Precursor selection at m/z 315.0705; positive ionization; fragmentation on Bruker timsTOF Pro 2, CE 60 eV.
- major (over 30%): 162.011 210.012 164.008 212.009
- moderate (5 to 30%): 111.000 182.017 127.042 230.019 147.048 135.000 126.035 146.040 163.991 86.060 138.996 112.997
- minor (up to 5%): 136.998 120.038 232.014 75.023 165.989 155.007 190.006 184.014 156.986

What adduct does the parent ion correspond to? [M+H]+
Based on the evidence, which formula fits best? C14H13ClF2N2O2
SMILES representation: CCNC(=O)COc1cc(C(F)F)nc2ccc(Cl)cc12
